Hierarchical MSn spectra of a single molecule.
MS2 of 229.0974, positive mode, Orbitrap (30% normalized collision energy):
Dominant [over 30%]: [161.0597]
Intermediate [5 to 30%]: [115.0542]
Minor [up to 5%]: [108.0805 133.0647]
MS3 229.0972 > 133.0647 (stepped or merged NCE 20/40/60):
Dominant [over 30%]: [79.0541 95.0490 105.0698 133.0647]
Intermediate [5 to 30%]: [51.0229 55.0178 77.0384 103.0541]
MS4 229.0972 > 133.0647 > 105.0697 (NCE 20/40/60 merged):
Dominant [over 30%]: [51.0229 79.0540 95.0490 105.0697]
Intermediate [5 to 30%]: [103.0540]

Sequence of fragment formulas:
C13H13N2O2+ -(C4H4N2O)-> C9H9O+ -(CO)-> C8H9+
Which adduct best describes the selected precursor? [M+H]+. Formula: C13H12N2O2. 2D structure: O=C(O)C=Cc1ccc(Cn2ccnc2)cc1. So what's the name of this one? ozagrel.
